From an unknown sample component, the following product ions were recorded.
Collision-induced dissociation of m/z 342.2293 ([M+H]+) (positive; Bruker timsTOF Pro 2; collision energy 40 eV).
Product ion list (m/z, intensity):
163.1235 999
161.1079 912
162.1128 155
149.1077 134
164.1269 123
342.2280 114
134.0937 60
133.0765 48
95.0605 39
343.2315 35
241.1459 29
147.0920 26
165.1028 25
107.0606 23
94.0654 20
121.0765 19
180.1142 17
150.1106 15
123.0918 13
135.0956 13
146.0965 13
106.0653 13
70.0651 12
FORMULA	C19H27N5O
SMILES	Cn1cc(C2OCCCC2NCc2ccc(N3CCCC3)nc2)cn1
